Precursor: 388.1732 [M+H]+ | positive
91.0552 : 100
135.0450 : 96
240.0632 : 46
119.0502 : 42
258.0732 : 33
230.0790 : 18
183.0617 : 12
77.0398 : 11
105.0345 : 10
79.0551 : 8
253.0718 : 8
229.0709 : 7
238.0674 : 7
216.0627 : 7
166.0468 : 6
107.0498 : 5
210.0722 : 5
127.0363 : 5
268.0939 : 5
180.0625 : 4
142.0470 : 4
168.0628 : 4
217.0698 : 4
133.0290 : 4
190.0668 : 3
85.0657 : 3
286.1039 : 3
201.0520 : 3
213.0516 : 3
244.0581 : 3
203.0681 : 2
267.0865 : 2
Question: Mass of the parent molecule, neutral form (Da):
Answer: 387.1646
Question: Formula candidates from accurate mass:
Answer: C22H23F2NO3 (+3.4 ppm), C15H31FNO5PS (+3.8 ppm), C20H25F4NS (+4.0 ppm), C13H31ClN5O2PS (+8.9 ppm); 86 CHNOPSFCl formulas within 10 ppm
Question: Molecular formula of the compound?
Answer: C22H23F2NO3
Question: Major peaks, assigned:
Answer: 268.0939 C17H12F2N+, 258.0732 C15H10F2NO+, 240.0632 C15H8F2N+, 230.0790 C14H10F2N+, 216.0627 C13H8F2N+, 180.0625 C10H8F2N+, 166.0468 C9H6F2N+, 127.0363 C7H5F2+
Question: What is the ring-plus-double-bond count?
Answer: 11
Question: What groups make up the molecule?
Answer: amide; benzene ring; aryl fluoride
Question: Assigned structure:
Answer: O=C(c1ccccc1COC1CCOCC1)N1CCCc2cc(F)c(F)cc21
Question: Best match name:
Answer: 6,7-difluoro-1-{2-[(oxan-4-yloxy)methyl]benzoyl}-1,2,3,4-tetrahydroquinoline
Question: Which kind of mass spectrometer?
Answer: Bruker timsTOF Pro 2
Question: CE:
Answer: 60 eV
Question: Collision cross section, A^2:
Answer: 189.2
